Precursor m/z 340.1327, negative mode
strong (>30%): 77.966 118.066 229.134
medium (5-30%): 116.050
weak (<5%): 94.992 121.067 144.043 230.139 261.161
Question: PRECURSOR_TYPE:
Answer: [M-H]-
Question: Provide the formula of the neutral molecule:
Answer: C15H23N3O4S
Question: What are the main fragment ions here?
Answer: 261.161 C15H21N2O2-, 229.134 C14H17N2O-, 121.067 C8H9O-, 118.066 C8H8N-, 116.050 C8H6N-, 77.966 NO2S-
Question: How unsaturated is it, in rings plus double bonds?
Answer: 6
Question: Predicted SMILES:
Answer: COCc1ccc(CNC(=O)C2CCN(S(N)(=O)=O)CC2)cc1
Question: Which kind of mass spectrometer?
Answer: Bruker timsTOF Pro 2
Question: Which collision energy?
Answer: 60 eV
Question: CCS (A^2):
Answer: 182.5
